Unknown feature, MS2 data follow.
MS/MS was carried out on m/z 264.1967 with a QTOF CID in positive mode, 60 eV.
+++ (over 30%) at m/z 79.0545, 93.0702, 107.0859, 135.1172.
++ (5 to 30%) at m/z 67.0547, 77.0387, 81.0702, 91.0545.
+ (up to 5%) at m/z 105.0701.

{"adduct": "[M+H]+", "formula": "C16H25NO2", "name": "N-[(oxolan-2-yl)methyl]adamantane-1-carboxamide", "smiles": "O=C(NCC1CCCO1)C12CC3CC(CC(C3)C1)C2"}
